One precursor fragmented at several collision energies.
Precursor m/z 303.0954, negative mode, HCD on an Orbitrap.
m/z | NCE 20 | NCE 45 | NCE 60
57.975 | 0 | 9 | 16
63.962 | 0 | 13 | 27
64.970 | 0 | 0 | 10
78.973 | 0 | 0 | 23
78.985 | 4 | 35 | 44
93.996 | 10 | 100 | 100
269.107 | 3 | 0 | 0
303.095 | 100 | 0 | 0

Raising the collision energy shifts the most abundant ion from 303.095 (C11H19N4O2S2-) to 93.996 (CH4NO2S-).
{"adduct": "[M-H]-", "formula": "C11H20N4O2S2", "smiles": "CC(C)c1nsc(CN2CCC(NS(C)(=O)=O)C2)n1"}
